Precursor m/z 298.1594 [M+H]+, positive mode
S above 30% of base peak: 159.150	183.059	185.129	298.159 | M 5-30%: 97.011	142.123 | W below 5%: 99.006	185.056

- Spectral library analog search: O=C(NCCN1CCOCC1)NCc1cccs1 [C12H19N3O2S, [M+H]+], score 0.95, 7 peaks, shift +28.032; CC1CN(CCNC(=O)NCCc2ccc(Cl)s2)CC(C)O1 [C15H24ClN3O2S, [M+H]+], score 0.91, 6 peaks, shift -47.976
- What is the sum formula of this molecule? C14H23N3O2S
- Which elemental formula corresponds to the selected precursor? C14H24N3O2S+
- Fragment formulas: 185.129 C9H17N2O2+, 183.059 C8H11N2OS+, 159.150 C8H19N2O+, 142.123 C8H16NO+, 97.011 C5H5S+
- Structure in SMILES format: CC1CN(CCNC(=O)NCc2cccs2)CC(C)O1
- Best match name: 1-[2-(2,6-dimethylmorpholin-4-yl)ethyl]-3-[(thiophen-2-yl)methyl]urea
- Which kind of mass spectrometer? Bruker timsTOF Pro 2
- Collision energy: 20 eV
- Collision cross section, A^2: 169.9
